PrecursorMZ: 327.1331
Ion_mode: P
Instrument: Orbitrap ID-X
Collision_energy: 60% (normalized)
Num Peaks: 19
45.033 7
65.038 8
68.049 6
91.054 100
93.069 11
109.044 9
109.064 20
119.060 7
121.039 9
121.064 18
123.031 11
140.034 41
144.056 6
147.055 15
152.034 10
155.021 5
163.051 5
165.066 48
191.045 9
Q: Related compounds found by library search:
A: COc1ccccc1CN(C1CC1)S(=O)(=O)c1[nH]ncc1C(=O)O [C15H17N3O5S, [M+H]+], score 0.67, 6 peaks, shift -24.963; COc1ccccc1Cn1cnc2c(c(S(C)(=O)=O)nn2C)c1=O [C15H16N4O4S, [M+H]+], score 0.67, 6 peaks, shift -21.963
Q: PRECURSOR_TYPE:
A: [M+H]+
Q: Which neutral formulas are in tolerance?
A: C18H18N2O4 (-2.6 ppm), C8H20Cl2N10 (+2.7 ppm), C18H21ClF2O (+2.8 ppm), C9H17F3N8S (+2.8 ppm), C18H24ClFS (-4.0 ppm); 28 CHNOPSFCl formulas within 5 ppm
Q: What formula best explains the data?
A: C18H18N2O4
Q: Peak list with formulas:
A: 165.066 C8H9N2O2+, 147.055 C8H7N2O+, 121.064 C8H9O+, 109.064 C7H9O+, 91.054 C7H7+
Q: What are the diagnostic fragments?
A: 91.054 = benzyl/tropylium
Q: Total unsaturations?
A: 11
Q: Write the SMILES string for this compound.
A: COc1ccccc1CN(C(=O)c1cncc(C(=O)O)c1)C1CC1
